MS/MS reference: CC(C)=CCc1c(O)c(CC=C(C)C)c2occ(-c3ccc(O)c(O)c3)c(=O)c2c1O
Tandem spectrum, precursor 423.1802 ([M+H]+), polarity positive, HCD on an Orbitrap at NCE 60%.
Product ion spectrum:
311.0555	100
293.0454	3
283.0601	2
255.0654	4
227.0707	4
195.0291	21
181.0652	3
177.0187	11
137.0235	4
135.0443	4
117.0336	2
109.0286	5
